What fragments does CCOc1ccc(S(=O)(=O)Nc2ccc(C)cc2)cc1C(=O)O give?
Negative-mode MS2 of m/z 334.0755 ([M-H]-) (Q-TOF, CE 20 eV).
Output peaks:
(76.033 | 3.2) (C6H4-),
(106.067 | 11.0) (C7H8N-),
(121.031 | 6.1) (C7H5O2-),
(121.064 | 2.2) (C8H9O-),
(139.993 | 19.0) (C6H4O2S-),
(141.001 | 18.5) (C6H5O2S-),
(155.989 | 2.7) (C6H4O3S-),
(168.997 | 19.3) (C7H5O3S-),
(169.020 | 5.3),
(170.030 | 5.0) (C7H8NO2S-),
(185.027 | 41.2) (C8H9O3S-),
(226.124 | 4.6),
(246.059 | 100.0) (C13H12NO2S-),
(262.054 | 63.9) (C13H12NO3S-)
Collision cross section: 182.4
